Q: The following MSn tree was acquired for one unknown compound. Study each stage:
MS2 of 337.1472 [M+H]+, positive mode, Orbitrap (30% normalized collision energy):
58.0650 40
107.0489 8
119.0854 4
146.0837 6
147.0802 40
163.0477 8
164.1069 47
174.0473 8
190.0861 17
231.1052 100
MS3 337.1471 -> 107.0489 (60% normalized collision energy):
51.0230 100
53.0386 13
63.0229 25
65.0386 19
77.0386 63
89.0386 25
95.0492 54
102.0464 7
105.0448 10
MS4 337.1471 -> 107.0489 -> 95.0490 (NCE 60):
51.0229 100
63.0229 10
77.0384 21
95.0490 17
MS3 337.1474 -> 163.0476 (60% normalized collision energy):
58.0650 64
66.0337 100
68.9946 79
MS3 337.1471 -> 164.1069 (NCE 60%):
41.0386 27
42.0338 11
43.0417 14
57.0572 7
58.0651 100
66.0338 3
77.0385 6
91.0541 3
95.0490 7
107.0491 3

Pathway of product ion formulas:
C16H19F2N4O2+ -(C9H12F2N4O)-> C7H7O+ -(C)-> C6H7O+
C16H19F2N4O2+ -(C6H5F2N3O)-> C10H14NO+
1. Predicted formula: C16H18F2N4O2
2. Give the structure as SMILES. CC1COc2ccccc2CN1C(=O)Nc1ccn(CC(F)F)n1
